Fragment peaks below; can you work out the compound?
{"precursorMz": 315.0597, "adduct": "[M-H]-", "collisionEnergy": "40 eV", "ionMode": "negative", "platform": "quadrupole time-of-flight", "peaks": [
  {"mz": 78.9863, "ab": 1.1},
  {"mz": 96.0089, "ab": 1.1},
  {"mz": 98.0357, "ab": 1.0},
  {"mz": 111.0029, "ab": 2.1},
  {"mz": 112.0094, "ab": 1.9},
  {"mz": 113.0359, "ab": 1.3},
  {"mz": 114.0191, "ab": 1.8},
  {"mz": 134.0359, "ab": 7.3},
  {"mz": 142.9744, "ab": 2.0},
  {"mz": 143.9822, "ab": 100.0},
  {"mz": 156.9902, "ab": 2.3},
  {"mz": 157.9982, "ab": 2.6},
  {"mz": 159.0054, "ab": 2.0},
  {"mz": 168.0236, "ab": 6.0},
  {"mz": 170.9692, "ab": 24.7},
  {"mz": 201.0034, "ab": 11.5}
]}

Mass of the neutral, [M-H]- basis: 315.0597 + 1.0073 = 316.0670 Da
Formula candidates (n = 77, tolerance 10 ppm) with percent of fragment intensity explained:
C11H16N4O3S2 +1.9 ppm, 100%
C7H12F3N6O3P +2.9 ppm, 100%
C9H18FN2O5PS +3.7 ppm, 100%
Equal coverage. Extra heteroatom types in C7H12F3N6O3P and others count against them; C11H16N4O3S2 stands (+1.9 ppm, RDBE 6).
Product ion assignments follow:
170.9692 C5H3N2OS2-, loss of C6H12N2O2
168.0236 C6H6N3OS-, loss of C5H9NO2S
143.9822 C4H4N2S2-, loss of C7H11N2O3
Pieces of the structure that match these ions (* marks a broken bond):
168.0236 *NCC(=O)Nc1nc(C)c(*)s1
Thus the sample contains 2-acetamido-N-({[4-methyl-5-(methylsulfanyl)-1,3-thiazol-2-yl]carbamoyl}methyl)acetamide (C11H16N4O3S2), drawn as CSc1sc(NC(=O)CNC(=O)CNC(C)=O)nc1C.
